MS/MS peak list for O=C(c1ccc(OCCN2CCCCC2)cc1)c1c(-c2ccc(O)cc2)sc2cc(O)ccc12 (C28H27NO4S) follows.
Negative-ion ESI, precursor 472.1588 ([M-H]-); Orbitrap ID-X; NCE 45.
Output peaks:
LARGE: [360.0444; 361.0525 [C21H13O4S-]]
MEDIUM: [239.0164 [C14H7O2S-]; 241.0321 [C14H9O2S-]; 267.0109 [C15H7O3S-]; 472.1574 [C28H26NO4S-]]
SMALL: [93.0342 [C6H5O-]; 240.0242 [C14H8O2S-]]
